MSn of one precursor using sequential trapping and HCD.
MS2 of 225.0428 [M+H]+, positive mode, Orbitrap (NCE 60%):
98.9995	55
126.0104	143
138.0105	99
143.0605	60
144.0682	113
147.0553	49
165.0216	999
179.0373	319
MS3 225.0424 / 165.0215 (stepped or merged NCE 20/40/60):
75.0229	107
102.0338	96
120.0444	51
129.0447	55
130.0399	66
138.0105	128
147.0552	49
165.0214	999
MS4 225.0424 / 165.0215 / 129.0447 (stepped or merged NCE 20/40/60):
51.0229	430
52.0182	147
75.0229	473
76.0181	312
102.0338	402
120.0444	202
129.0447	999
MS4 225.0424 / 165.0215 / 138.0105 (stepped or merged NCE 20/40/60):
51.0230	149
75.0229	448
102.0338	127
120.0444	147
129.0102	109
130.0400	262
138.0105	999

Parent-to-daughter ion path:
C10H10ClN2O2+, minus C2H4O2 gives C8H6ClN2+, minus ClH gives C8H5N2+
C10H10ClN2O2+, minus C2H4O2 gives C8H6ClN2+, minus CHN gives C7H5ClN+
Question: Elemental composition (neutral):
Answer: C10H9ClN2O2
Question: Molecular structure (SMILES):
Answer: O=C(O)CCc1nc2c(Cl)cccc2[nH]1
